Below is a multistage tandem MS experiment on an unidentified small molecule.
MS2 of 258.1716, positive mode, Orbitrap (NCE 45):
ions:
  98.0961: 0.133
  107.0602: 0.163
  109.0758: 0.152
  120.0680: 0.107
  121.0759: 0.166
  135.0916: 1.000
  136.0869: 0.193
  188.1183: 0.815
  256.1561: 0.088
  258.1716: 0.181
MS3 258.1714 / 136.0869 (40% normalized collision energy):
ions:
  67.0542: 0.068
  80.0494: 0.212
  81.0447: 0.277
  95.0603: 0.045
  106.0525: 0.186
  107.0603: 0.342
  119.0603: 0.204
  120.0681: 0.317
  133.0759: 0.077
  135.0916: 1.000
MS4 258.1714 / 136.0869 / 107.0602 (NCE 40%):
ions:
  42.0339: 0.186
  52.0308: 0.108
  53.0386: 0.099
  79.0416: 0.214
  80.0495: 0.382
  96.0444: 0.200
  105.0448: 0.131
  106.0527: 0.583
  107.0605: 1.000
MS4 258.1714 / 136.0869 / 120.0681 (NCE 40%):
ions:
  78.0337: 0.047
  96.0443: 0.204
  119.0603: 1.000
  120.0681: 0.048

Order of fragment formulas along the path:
C14H20N5+, minus C7H10N2 gives C7H10N3+, minus CH3N gives C6H7N2+
C14H20N5+, minus C7H10N2 gives C7H10N3+, minus H2N gives C7H8N2+
Which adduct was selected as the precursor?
[M+H]+
Suggest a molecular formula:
C14H19N5
What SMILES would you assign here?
c1nc(C)c(N2CCC(c3ncc[nH]3)CC2)nc1C
